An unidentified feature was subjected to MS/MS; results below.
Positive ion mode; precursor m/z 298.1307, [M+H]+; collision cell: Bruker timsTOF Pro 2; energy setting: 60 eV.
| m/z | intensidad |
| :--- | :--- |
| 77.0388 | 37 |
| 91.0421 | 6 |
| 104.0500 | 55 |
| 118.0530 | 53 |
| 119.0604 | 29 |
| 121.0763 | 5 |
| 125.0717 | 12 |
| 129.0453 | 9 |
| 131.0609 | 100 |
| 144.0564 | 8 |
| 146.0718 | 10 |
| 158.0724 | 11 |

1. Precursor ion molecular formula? C15H16N5O2+
2. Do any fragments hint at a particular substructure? 77.0388 = phenyl
3. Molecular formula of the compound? C15H15N5O2
4. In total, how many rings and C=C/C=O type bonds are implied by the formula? 11
5. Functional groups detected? lactam, benzene ring, imidazole
6. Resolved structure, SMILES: CN1CCC(c2nc(Cn3cnc4ccccc43)no2)C1=O
